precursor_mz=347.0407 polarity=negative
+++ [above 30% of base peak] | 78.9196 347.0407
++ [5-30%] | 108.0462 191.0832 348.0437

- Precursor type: [M-H]-
- Anyone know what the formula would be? C16H17BrN2O2
- Give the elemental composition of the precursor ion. C16H16BrN2O2-
- Please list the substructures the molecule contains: amide; benzene ring; pyridine; aryl bromide
- Elucidated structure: Cc1cc(=O)c(C(=O)NC(C)(C)c2ccccc2Br)c[nH]1
- Which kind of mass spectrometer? Bruker timsTOF Pro 2
- Energy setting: 20/40/60 eV combined
- Collision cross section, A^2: 174.4
